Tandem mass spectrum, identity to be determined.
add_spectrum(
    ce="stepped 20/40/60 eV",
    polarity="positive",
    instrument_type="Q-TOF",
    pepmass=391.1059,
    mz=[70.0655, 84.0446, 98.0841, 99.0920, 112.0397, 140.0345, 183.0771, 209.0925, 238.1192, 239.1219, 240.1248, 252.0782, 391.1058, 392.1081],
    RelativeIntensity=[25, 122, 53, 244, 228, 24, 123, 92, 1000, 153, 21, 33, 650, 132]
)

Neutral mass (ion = [M+H]+): 391.1059 - 1.0073 = 390.0986 Da.
Accurate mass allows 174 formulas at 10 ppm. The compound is C15H17F3N4O3S (+3.3 ppm, 8 rings plus double bonds).
Diagnostic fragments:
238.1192 C11H16N3O3+, loss of C4H2F3NS
209.0925 C10H13N2O3+, loss of C5H5F3N2S
183.0771 C8H11N2O3+, loss of C7H7F3N2S
112.0397 C5H6NO2+, loss of C10H12F3N3OS
99.0920 C5H11N2+, loss of C10H7F3N2O3S
98.0841 C5H10N2+, loss of C10H8F3N2O3S
84.0446 C4H6NO+, loss of C11H12F3N3O2S
Formula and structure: C15H17F3N4O3S; O=C(CN1C(=O)CCC1=O)N1CCN(Cc2nc(C(F)(F)F)cs2)CC1
